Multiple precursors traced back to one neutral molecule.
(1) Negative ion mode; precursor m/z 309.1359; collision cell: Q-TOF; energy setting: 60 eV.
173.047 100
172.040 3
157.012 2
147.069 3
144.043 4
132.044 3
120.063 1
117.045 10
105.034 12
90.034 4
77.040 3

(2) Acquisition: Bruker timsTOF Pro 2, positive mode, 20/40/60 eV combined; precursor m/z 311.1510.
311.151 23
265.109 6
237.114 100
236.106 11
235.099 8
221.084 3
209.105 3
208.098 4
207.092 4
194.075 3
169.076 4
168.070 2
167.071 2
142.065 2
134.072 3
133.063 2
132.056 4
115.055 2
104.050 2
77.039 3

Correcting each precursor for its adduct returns 310.1432 from 309.1359 as [M-H]-; 310.1437 from 311.1510 as [M+H]+.
Molecular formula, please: C17H18N4O2. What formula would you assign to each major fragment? from the [M+H]+ precursor, 265.109 C15H13N4O+, 237.114 C14H13N4+, 235.099 C14H11N4+, 132.056 C7H6N3+, 77.039 C6H5+. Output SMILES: CCOC(C(=O)Nc1cnc2n[nH]c(C)c2c1)c1ccccc1. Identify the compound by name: 2-ethoxy-N-{3-methyl-1H-pyrazolo[3,4-b]pyridin-5-yl}-2-phenylacetamide.
